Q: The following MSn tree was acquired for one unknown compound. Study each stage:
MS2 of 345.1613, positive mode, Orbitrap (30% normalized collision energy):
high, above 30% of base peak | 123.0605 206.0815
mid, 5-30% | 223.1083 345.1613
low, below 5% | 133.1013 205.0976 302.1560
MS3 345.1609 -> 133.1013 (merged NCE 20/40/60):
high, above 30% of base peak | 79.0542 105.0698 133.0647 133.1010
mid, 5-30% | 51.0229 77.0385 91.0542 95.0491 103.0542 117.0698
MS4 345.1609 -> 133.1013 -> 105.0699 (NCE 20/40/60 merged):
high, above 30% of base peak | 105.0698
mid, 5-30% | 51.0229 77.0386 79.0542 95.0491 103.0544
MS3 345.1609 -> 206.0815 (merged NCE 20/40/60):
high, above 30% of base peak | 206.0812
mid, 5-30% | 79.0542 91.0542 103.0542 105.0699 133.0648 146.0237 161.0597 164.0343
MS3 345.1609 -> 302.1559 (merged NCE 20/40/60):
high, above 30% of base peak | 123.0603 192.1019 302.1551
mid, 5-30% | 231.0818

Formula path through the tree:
C19H22FN2O3+ -(C8H10FN)-> C11H12NO3+
C19H22FN2O3+ -(CHNO)-> C18H21FNO2+
PRECURSOR_TYPE: [M+H]+
What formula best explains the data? C19H21FN2O3
Enter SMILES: Cc1ccc(CNC(=O)c2coc3c2C(=O)NCC(C)(C)C3)cc1F
